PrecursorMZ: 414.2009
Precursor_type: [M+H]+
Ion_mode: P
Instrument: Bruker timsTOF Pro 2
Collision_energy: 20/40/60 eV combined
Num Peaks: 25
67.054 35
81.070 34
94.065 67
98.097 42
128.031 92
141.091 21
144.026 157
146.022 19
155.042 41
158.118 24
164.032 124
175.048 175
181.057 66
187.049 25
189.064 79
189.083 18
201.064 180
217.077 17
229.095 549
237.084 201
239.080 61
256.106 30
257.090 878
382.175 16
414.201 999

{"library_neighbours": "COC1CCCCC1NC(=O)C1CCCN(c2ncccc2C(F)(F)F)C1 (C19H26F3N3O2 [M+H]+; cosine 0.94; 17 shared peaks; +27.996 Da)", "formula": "C20H26F3N3O3", "smiles": "COC(=O)C1(NC(=O)C2CCCN(c3ncccc3C(F)(F)F)C2)CCCCC1", "name": "methyl 1-{1-[3-(trifluoromethyl)pyridin-2-yl]piperidine-3-amido}cyclohexane-1-carboxylate"}
